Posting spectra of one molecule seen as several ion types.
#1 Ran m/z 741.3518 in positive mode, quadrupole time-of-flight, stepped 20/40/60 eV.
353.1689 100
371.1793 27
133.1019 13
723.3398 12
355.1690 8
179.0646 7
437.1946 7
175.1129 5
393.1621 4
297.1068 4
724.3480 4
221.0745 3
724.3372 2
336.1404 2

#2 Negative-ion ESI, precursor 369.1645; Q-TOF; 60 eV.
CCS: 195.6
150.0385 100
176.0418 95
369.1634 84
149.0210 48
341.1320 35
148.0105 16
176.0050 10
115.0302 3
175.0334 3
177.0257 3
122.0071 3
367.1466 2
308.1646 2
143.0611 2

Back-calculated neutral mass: 370.1723 from 741.3518 as [2M+H]+, 370.1718 from 369.1645 as [M-H]-.
{"formula": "C21H26N2O2S", "fragments": "from the [M-H]- precursor, 341.1320 C19H21N2O2S-; 176.0418 C9H8N2S-; 176.0050 C8H4N2OS-; 150.0385 C8H8NS-; 148.0105 C7H4N2S-", "smiles": "N#Cc1c(NC(=O)CC23CC4CC(CC(O)(C4)C2)C3)sc2c1CCCC2"}
